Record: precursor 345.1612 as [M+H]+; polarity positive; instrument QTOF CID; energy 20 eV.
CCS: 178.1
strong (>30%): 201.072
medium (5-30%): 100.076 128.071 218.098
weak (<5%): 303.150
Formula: C19H21FN2O3
Fragments: 218.098 C13H13FNO+, 201.072 C13H10FO+, 128.071 C6H10NO2+, 100.076 C5H10NO+
Smiles: CC(=O)NC(C)(C)C(=O)NCc1ccccc1Oc1ccccc1F
Name: 2-acetamido-N-{[2-(2-fluorophenoxy)phenyl]methyl}-2-methylpropanamide
